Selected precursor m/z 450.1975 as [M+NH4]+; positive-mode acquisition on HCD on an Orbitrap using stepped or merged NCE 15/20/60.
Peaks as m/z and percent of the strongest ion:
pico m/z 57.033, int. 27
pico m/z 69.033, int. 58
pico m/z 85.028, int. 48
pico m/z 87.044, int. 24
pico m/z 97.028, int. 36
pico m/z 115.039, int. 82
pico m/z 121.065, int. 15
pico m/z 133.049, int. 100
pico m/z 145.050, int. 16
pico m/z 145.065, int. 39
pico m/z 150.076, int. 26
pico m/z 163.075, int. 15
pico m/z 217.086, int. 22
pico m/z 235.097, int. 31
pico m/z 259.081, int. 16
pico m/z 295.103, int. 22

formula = C19H28O11
class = Organic oxygen compounds > Organooxygen compounds > Carbohydrates and carbohydrate conjugates
smiles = OCC1OC(OCCc2ccc(O)cc2)C(OC2OCC(O)(CO)C2O)C(O)C1O
name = Darendoside A
main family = Lamiaceae
